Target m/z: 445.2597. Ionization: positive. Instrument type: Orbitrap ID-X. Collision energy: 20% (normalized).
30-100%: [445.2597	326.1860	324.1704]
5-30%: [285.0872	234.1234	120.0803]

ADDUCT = [M+H]+
FORMULA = C27H32N4O2
SMILES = Cc1ccc(NC(=O)Cn2c(C(C)C)nc3c(c2=O)CN(Cc2ccccc2)CC3)cc1C
